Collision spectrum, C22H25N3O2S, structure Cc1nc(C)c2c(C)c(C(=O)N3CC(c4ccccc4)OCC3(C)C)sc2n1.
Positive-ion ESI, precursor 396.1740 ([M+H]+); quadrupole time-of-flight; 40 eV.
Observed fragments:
* 120.0817/29 (C8H10N+)
* 177.0490/432 (C9H9N2S+)
* 179.0577/83
* 205.0440/999 (C10H9N2OS+)
* 207.0437/71
* 221.0625/27
* 268.1023/39
* 324.1166/266 (C18H18N3OS+)
* 326.1157/23
* 340.1122/131 (C18H18N3O2S+)
* 396.1752/658 (C22H26N3O2S+)
CCS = 197.7
